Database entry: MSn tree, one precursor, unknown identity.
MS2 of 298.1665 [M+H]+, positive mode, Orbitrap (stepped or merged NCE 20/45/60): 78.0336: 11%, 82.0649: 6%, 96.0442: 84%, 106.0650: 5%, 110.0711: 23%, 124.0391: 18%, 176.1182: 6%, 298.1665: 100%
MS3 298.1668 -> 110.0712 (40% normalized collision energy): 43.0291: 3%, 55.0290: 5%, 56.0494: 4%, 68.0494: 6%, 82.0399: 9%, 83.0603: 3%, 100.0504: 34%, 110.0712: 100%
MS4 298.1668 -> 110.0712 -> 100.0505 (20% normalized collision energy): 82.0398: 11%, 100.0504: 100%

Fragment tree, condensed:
C16H20N5O+ -(C11H12N2O)-> C5H8N3+
- Elemental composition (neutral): C16H19N5O
- Elucidated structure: O=C(c1ccccn1)N1CCC(c2nnc3n2CCC3)CC1
